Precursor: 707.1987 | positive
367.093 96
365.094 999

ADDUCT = [2M+Na]+
FORMULA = C18H18N2O3S
INSTRUMENT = Bruker timsTOF Pro 2
COLLISION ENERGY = 20 eV
CCS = 252.4
